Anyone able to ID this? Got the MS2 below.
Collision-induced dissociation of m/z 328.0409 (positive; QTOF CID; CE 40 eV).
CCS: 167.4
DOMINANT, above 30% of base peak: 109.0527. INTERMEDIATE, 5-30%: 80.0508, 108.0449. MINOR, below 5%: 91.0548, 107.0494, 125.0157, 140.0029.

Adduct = [M+H]+
Formula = C14H14ClNO4S
Smiles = COc1cc(C)c(Cl)cc1S(=O)(=O)Nc1ccccc1O
